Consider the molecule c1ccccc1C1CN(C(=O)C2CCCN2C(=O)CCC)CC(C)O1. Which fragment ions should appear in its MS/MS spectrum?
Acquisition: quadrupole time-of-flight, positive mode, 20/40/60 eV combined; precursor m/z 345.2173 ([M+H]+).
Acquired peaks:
high: 70.065,140.107,168.103,345.217
mid: 160.113
low: 91.055,105.070,118.067,120.082,128.060,178.123,206.118,327.206
Collision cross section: 182.3
